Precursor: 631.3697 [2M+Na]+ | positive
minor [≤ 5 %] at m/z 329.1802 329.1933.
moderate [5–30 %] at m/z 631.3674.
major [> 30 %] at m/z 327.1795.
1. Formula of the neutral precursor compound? C16H24N4O2
2. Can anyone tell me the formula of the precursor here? C32H48N8NaO4+
3. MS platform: Bruker timsTOF Pro 2
4. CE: 20 eV
5. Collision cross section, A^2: 257.9
